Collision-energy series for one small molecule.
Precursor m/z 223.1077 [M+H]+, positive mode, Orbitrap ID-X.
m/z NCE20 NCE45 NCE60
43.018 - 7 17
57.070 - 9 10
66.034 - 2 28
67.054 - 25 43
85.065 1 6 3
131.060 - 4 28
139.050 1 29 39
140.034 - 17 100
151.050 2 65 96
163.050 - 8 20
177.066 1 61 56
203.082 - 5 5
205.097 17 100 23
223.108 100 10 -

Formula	C11H14N2O3
Name	2-[2-(hydroxymethyl)pyrrolidin-1-yl]pyridine-4-carboxylic acid
Smiles	O=C(O)c1ccnc(N2CCCC2CO)c1
